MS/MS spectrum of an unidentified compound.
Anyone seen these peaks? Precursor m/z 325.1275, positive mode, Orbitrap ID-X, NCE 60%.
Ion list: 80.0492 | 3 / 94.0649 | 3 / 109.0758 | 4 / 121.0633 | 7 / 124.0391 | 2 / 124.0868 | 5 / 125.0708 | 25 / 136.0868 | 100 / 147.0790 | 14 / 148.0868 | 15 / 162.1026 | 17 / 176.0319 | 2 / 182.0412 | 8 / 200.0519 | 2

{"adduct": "[M+H]+", "fragments": "162.1026 C9H12N3+; 148.0868 C8H10N3+; 136.0868 C7H10N3+", "formula": "C15H15F3N4O", "rdbe": "9", "groups": "aniline nitrogen; pyridine; pyrimidine; trifluoromethyl", "smiles": "CCc1cnc(N2CC(Oc3ccnc(C(F)(F)F)c3)C2)nc1"}
